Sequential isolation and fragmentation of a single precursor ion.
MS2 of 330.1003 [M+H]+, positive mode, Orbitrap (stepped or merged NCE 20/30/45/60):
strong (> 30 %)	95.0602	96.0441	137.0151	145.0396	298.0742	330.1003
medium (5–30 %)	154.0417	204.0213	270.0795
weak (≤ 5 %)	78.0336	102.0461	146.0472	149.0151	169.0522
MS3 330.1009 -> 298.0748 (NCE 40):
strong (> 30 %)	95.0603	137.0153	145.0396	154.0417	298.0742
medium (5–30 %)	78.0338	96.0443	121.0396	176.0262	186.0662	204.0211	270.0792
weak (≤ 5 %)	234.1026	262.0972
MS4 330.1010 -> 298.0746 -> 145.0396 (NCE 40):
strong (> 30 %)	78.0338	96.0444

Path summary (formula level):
C17H17ClN3O2+ -(CH4O)-> C16H13ClN3O+ -(C8H8ClN)-> C8H5N2O+
Formula	C17H16ClN3O2
Smiles	COC(CNc1cc(=O)n2ccccc2n1)c1ccccc1Cl
